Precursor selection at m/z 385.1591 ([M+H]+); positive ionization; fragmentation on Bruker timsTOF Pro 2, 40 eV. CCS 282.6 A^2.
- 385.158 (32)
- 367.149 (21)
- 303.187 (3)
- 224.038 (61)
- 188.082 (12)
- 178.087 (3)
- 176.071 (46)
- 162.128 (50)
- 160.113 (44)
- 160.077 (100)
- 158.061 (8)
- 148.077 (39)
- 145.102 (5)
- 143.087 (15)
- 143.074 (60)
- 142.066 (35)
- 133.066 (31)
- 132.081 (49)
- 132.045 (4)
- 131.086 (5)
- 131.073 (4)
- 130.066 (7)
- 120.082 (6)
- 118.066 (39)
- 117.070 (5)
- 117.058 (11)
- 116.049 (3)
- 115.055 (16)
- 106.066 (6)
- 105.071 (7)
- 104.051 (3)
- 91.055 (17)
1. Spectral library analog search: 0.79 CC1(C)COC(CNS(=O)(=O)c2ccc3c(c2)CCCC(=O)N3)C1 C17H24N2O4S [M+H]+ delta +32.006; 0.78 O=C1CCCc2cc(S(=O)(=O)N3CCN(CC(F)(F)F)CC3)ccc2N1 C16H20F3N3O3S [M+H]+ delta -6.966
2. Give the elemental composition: C21H24N2O3S
3. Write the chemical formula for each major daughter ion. 224.038 C10H10NO3S+, 160.077 C10H10NO+, 143.074 C10H9N+
4. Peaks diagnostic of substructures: 91.055 = benzyl/tropylium
5. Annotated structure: O=C1CCCc2cc(S(=O)(=O)N3CCC(Cc4ccccc4)C3)ccc2N1
